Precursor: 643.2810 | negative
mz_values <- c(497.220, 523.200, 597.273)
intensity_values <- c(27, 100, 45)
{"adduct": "[M+HCOO]-", "formula": "C31H42N4O6S", "fragments": "597.273 C31H41N4O6S-", "name": "cIAP1 ligand 1", "smiles": "CC(C(=O)NC(C(=O)N1CCCC1c1nc(C(=O)c2cccc(O)c2)cs1)C1CCCCC1)N(C)C(=O)OC(C)(C)C", "instrument": "Orbitrap ID-X", "collision_energy": "NCE 20%"}
